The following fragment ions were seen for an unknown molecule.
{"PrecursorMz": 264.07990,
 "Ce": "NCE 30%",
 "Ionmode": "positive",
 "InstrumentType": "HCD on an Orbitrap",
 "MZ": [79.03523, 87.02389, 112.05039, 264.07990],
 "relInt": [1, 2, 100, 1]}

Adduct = [M+H]+
Formula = C9H11F2N3O4
Class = Pyrimidine nucleosides / Pyrimidine 2-deoxyribonucleosides
Name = gemcitabine
Smiles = Nc1ccn(C2OC(CO)C(O)C2(F)F)c(=O)n1
Main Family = Trichocomaceae
